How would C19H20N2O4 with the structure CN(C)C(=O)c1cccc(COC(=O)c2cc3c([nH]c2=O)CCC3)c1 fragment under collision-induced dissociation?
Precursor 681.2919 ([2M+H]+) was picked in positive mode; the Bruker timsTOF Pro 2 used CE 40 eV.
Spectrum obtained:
119.0491 10
162.0550 37
162.0925 65
180.1027 7
252.1010 5
278.0824 2
297.1611 4
323.1394 71
341.1498 100
Collision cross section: 258.9
